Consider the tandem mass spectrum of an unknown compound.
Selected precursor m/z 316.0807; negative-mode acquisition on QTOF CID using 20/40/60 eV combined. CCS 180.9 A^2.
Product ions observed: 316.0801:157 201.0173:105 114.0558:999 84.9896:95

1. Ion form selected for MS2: [M-H]-
2. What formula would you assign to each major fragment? 201.0173 C9H4F3O2-, 114.0558 C5H8NO2-, 84.9896 CF3O-
3. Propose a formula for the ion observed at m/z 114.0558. C5H8NO2-
4. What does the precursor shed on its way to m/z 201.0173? C5H9NO2
5. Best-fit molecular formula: C14H14F3NO4
6. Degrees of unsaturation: 7
7. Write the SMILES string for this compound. O=C(O)C1CCN(C(=O)Cc2ccc(OC(F)(F)F)cc2)C1
